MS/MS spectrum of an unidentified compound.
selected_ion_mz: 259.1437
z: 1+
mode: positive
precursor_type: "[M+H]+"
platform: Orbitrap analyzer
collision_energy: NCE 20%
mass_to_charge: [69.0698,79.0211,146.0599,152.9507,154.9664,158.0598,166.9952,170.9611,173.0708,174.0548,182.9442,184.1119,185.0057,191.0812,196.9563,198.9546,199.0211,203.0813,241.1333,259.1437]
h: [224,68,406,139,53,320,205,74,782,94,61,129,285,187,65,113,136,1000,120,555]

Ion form [M+H]+; neutral M computed as 259.1437 - 1.0073 = 258.1364.
Formula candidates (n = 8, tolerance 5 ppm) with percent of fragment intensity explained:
C15H18N2O2 -1.6 ppm, 73%
C6H20FN6O2P -2.0 ppm, 73%
C7H20ClFN6O -2.7 ppm, 52%
C8H15FN8O +4.4 ppm, 42%
Equal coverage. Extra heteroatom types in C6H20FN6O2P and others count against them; C15H18N2O2 stands (-1.6 ppm, RDBE 8).
Given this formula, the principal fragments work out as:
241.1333 C15H17N2O+, loss of water (H2O)
203.0813 C11H11N2O2+, loss of C4H8
191.0812 C10H11N2O2+, loss of isoprene (C5H8)
173.0708 C10H9N2O+, loss of C5H10O
158.0598 C10H8NO+, loss of C5H11NO
146.0599 C9H8NO+, loss of C6H11NO
69.0698 C5H9+, loss of C10H10N2O2
Structural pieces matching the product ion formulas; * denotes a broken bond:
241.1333 *N=C(CC(*)C(=O)NCCC(=C)C)c1ccccc1
203.0813 *CNC(=O)C1CC(c2ccccc2)=NO1
191.0812 *NC(=O)C1CC(c2ccccc2)=NO1
146.0599 *C1CC(c2ccccc2)=NO1
Compound: C=C(C)CCNC(=O)C1CC(c2ccccc2)=NO1; Formula: C15H18N2O2
